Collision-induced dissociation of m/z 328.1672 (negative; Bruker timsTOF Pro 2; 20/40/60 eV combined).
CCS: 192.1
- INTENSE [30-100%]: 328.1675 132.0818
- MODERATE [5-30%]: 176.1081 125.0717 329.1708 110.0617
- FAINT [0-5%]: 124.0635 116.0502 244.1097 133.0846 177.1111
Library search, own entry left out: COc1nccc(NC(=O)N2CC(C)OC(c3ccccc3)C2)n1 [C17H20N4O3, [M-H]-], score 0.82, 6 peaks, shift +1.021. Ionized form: [M-H]-. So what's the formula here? C18H23N3O3. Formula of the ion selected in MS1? C18H22N3O3-. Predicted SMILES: O1C(C)CN(C(=O)Nc2cc(C(C)C)on2)CC1c1ccccc1.
